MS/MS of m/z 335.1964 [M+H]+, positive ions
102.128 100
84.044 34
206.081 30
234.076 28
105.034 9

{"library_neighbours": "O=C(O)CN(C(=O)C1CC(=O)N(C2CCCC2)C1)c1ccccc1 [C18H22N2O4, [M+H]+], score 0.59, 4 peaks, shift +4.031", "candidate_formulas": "C18H26N2O4 (-0.4 ppm), C13H27ClN6O2 (+2.2 ppm), C11H26N8O2S (-2.5 ppm), C12H27N6O3P (+2.7 ppm), C11H23F5N6 (-3.9 ppm); 14 CHNOPSFCl formulas within 5 ppm", "formula": "C18H26N2O4", "fragments": "234.076 C12H12NO4+, 206.081 C11H12NO3+, 105.034 C7H5O+, 102.128 C6H16N+, 84.044 C4H6NO+", "class": "Carboxylic acids and derivatives / Amino acids, peptides, and analogues", "smiles": "CCCN(CCC)C(=O)C(CCC(=O)O)NC(=O)c1ccccc1", "name": "proglumide", "instrument": "Orbitrap ID-X", "collision_energy": "NCE 20"}
